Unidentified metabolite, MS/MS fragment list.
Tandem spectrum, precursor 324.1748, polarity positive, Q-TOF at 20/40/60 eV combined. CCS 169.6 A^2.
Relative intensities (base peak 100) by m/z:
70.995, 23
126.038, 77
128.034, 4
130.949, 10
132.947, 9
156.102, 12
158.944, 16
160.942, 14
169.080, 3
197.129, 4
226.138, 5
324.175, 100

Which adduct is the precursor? [M+H]+. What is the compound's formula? C16H25N3O2S. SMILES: CCc1nc(CN2CCCN(C(=O)C3CCOC3)CC2)cs1.
